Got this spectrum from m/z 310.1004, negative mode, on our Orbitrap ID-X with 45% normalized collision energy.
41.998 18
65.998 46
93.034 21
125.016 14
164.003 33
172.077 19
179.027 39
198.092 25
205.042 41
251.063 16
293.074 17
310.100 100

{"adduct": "[M-H]-", "neutral_mass": "311.1077", "candidate_formulas": "C19H18ClNO (0.0 ppm), C11H20Cl2FN5 (-1.0 ppm), C16H19ClFNO2 (-3.7 ppm); 22 CHNOPSFCl formulas within 5 ppm", "formula": "C19H18ClNO", "smiles": "O=C1C=C(NCc2ccccc2)CC(c2ccc(Cl)cc2)C1"}
